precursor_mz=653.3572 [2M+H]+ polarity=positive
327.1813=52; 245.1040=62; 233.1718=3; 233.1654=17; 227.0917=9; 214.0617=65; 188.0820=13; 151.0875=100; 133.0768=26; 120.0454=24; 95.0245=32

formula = C18H22N4O2
precursor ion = C36H45N8O4+
fragments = 245.1040 C12H13N4O2+, 214.0617 C11H8N3O2+, 151.0875 C8H11N2O+
smiles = CN(C(=O)c1ccc(NC(=O)c2cc[nH]n2)cc1)C1CCCCC1
instrument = Bruker timsTOF Pro 2
collision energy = 60 eV
ccs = 267.7
